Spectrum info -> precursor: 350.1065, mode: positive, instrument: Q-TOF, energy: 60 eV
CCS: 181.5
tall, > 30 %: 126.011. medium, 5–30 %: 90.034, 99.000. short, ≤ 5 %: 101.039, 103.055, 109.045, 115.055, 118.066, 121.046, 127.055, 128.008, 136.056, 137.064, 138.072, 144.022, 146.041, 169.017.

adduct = [M+H]+
formula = C17H17ClFN3O2
smiles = O=C(NCc1ccc(Cl)cn1)N1CCOC(c2cccc(F)c2)C1
